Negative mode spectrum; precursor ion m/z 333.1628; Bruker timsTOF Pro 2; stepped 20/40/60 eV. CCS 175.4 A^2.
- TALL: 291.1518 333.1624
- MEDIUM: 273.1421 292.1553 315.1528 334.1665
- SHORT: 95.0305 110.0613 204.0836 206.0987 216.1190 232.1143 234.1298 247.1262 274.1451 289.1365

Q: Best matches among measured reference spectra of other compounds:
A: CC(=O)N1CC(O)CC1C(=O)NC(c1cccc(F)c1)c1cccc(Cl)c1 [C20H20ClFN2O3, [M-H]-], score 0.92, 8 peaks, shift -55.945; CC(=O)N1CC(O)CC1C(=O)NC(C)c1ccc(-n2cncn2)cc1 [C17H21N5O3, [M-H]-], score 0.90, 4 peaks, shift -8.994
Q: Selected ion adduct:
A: [M-H]-
Q: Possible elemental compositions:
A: C18H23FN2O3 (+2.4 ppm), C8H24F2N8O2S (-3.1 ppm), C10H22N8O5 (-3.7 ppm), C16H23ClN6 (+8.4 ppm), C13H21F3N6O (-8.4 ppm); 40 CHNOPSFCl formulas within 10 ppm
Q: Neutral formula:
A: C18H23FN2O3
Q: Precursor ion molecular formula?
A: C18H22FN2O3-
Q: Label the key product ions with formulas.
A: 315.1528 C18H20FN2O2-, 291.1518 C16H20FN2O2-, 273.1421 C16H18FN2O-, 95.0305 C6H4F-
Q: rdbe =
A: 8
Q: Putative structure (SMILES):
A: CC(=O)N1CC(O)CC1C(=O)NC1(c2ccc(F)cc2)CCCC1
